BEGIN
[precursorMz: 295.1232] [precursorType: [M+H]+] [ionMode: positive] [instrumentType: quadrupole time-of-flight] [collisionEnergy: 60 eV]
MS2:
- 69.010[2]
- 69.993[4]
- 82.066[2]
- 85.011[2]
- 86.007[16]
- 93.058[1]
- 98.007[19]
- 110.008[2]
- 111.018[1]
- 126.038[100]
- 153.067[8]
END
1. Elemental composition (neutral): C13H18N4O2S
2. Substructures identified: urea, thiazole
3. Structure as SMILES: CC(C)c1cc(NC(=O)NC(C)(C)c2nccs2)no1
4. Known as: 3-[5-(propan-2-yl)-1,2-oxazol-3-yl]-1-[2-(1,3-thiazol-2-yl)propan-2-yl]urea
